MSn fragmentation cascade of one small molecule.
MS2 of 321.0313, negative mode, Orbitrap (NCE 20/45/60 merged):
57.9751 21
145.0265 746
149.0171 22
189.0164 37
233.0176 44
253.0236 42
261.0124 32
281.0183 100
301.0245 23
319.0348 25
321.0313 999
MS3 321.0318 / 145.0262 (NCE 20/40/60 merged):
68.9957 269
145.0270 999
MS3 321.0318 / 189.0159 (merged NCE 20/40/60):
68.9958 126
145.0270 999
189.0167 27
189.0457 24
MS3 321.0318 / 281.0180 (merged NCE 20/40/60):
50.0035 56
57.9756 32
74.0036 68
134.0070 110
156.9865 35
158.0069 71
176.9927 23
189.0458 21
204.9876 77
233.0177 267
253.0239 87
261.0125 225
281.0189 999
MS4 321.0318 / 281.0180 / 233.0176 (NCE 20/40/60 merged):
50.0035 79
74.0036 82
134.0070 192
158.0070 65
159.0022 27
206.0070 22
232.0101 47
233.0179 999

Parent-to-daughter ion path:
C15H8F3N2OS-, minus C8H4N2OS gives C7H4F3-
C15H8F3N2OS-, minus F2H2 gives C15H6FN2OS-, minus CHFO gives C14H5N2S-
Question: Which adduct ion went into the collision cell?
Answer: [M-H]-
Question: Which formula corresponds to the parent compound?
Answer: C15H9F3N2OS
Question: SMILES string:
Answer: N(C(=O)c1ccccc1C(F)(F)F)c1nc2ccccc2s1
